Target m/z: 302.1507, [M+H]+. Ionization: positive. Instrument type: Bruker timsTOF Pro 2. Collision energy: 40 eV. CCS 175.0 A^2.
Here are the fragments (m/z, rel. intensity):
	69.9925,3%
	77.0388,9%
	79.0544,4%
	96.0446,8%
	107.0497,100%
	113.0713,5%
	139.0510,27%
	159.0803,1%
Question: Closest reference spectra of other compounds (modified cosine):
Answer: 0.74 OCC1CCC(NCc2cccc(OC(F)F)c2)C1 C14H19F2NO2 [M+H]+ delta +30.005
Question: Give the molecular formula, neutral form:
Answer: C16H19N3O3
Question: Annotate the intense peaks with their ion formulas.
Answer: 139.0510 C6H7N2O2+, 113.0713 C5H9N2O+, 107.0497 C7H7O+, 96.0446 C5H6NO+, 79.0544 C6H7+, 77.0388 C6H5+
Question: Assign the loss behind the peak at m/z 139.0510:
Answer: C10H13NO
Question: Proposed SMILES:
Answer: Cc1nc(NC(=O)N(Cc2cccc(O)c2)C2CC2)oc1C
